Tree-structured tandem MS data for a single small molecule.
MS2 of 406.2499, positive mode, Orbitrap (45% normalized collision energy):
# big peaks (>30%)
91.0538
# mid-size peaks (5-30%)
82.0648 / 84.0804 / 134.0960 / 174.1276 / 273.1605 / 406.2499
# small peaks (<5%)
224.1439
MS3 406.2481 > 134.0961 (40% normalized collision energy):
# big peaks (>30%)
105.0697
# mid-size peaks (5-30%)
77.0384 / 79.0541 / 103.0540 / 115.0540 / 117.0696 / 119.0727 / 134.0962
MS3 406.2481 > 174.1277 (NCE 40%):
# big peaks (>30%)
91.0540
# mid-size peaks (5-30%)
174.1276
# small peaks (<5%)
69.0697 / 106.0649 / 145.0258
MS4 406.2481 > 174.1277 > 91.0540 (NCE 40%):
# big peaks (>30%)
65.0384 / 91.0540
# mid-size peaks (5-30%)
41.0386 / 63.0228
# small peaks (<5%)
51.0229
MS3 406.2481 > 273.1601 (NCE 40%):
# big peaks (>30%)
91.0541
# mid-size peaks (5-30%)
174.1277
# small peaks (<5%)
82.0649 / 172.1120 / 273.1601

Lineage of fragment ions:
C25H32N3O2+ -(C16H20N2O2)-> C9H12N+
C25H32N3O2+ -(C13H16N2O2)-> C12H16N+ -(C5H9N)-> C7H7+
C25H32N3O2+ -(C9H11N)-> C16H21N2O2+
adduct: [M+H]+
formula: C25H31N3O2
smiles: O=C(NC1CCN(Cc2ccccc2)CC1)C1CC(=O)N(CCc2ccccc2)C1
name: N-(1-BENZYLPIPERIDIN-4-YL)-5-OXO-1-(2-PHENYLETHYL)PYRROLIDINE-3-CARBOXAMIDE
